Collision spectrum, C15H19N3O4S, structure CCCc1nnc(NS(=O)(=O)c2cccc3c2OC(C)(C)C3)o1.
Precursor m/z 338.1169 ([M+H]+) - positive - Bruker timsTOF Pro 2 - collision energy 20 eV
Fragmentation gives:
119.0864   4% C9H11+;
128.0822   29% C5H10N3O+;
146.0729   4%;
147.0811   11% C10H11O+;
163.0758   3%;
193.0328   6% C10H9O2S+;
211.0427   82% C10H11O3S+;
338.1174   100% C15H20N3O4S+
Collision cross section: 175.1
